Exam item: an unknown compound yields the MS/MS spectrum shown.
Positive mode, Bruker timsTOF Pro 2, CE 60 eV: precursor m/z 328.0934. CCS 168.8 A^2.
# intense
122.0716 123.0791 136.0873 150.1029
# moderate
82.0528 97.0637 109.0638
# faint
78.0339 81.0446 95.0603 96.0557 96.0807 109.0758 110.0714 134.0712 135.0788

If [M+H]+ is correct, the neutral compound is 328.0934 - 1.0073 = 327.0861 Da.
70 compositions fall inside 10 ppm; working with C14H15F2N3O2S (+2.5 ppm; RDBE 8).
Explained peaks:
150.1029 C8H12N3+, loss of C6H4F2O2S
136.0873 C7H10N3+, loss of C7H6F2O2S
122.0716 C6H8N3+, loss of C8H8F2O2S
110.0714 C5H8N3+, loss of C9H8F2O2S
96.0557 C4H6N3+, loss of C10H10F2O2S
Which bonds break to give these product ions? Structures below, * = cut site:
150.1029 *Cc1nnc2n1CCCCC2
136.0873 *c1nnc2n1CCCCC2
ID: O=S(=O)(Cc1nnc2n1CCCCC2)c1cc(F)ccc1F  FORMULA: C14H15F2N3O2S
